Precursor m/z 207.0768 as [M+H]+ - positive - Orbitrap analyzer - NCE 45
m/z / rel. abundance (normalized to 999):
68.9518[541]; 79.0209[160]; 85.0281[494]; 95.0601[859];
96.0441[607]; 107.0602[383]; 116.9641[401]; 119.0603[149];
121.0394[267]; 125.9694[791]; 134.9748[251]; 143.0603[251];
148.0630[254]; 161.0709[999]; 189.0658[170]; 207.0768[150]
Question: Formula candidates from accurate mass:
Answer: C10H10N2O3 (+1.9 ppm), C8H12F2N2S (+2.9 ppm), C7H11FN2O4 (-3.7 ppm)
Question: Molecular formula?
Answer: C10H10N2O3
Question: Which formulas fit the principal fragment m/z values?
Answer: 161.0709 C9H9N2O+; 148.0630 C8H8N2O+; 143.0603 C9H7N2+; 121.0394 C6H5N2O+; 107.0602 C6H7N2+; 96.0441 C5H6NO+; 95.0601 C5H7N2+; 85.0281 C4H5O2+
Question: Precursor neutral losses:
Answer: CH2O2 (formic acid (or H2O + CO)) to 161.0709
Question: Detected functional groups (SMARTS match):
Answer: carboxylic acid
Question: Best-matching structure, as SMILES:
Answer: CC1(C(=O)O)CC(=O)N=C2C=CC=CN21
